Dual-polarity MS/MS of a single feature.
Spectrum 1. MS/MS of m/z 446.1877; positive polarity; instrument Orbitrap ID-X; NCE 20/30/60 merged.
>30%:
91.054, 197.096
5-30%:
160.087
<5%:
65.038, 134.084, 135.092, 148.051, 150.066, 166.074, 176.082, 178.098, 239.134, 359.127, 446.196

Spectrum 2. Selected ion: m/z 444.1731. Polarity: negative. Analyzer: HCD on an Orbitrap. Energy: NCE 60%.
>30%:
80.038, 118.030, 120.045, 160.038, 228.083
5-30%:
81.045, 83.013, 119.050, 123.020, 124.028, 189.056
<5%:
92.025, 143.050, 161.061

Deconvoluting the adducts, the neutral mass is 445.1804 from 446.1877 as [M+H]+, 445.1804 from 444.1731 as [M-H]-.
Formula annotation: C26H24FN3O3
Major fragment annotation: from the [M-H]- precursor, 228.083 C14H11FNO-; 124.028 C5H4N2O2-; 119.050 C8H7O-; 81.045 C4H5N2-; 80.038 C4H4N2-
Give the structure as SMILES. O=C(O)c1cnc(CN(Cc2ccc(F)cc2)Cc2ccc(OCc3ccccc3)cc2)[nH]1
